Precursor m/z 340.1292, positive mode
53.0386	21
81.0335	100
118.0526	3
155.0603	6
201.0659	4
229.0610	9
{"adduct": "[M+H]+", "neutral_mass": "339.1219", "formula": "C18H17N3O4", "rdbe": "12", "smiles": "Cc1c(C(=O)O)cnn1-c1ccc(C(=O)N(C)Cc2ccoc2)cc1", "instrument": "Orbitrap ID-X", "collision_energy": "60% (normalized)"}
